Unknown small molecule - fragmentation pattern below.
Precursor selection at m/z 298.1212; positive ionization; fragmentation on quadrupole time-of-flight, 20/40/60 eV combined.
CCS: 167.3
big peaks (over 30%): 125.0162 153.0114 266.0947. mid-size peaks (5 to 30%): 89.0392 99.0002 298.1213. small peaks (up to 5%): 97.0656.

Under [M+H]+, neutral M equals 298.1212 - 1.0073 = 297.1139 Da.
32 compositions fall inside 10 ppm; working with C15H20ClNO3 (+2.5 ppm; RDBE 6).
Can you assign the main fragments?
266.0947 C14H17ClNO2+, loss of methanol (CH4O)
153.0114 C8H6ClO+, loss of C7H15NO2
125.0162 C7H6Cl+, loss of C8H15NO3; chlorobenzyl
89.0392 C7H5+, loss of C8H16ClNO3
Substructures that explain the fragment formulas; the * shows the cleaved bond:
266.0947 *CC(NC(=O)c1ccc(Cl)cc1C)C1CCCO1
153.0114 *C(=O)c1ccc(Cl)cc1C
125.0162 *c1ccc(Cl)cc1C
89.0392 *c1ccc(*)c(C)c1
Formula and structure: C15H20ClNO3; COCC(NC(=O)c1ccc(Cl)cc1C)C1CCCO1
Exact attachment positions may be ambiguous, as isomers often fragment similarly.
